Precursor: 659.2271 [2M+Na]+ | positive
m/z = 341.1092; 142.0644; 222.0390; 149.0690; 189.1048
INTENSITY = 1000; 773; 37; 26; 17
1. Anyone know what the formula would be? C14H17F3N2O3
2. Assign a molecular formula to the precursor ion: C28H34F6N4NaO6+
3. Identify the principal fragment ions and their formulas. 142.0644 C5H10FNNaO+
4. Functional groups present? alcohol, urea, benzene ring, pyrrolidine, aryl fluoride
5. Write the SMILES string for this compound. O=C(NCCOc1ccc(F)cc1F)N1CC(F)CC1CO
6. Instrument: Bruker timsTOF Pro 2
7. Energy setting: 60 eV
8. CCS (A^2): 237.8
